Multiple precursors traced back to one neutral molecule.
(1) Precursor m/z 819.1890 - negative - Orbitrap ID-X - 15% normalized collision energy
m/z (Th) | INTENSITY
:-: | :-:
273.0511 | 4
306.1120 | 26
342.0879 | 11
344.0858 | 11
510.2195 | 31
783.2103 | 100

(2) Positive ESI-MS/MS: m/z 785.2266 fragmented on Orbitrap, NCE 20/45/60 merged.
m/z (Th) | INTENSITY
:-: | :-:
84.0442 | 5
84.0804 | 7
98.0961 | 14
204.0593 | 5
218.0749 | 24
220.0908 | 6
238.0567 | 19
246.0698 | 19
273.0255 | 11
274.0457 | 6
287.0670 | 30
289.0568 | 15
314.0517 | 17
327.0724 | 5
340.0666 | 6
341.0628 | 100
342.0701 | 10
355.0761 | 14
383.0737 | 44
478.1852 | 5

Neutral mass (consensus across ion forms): 784.2196 from 819.1890 as [M+Cl]-, 784.2193 from 785.2266 as [M+H]+
Which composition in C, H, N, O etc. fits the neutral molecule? C38H37ClN8O7S. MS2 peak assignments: from the [M+Cl]- precursor, 783.2103 C38H36ClN8O7S-. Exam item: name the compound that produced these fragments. dBET1. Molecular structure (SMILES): Cc1sc2c(c1C)C(c1ccc(Cl)cc1)=NC(CC(=O)NCCCCNC(=O)COc1cccc3c1C(=O)N(C1CCC(=O)NC1=O)C3=O)c1nnc(C)n1-2.
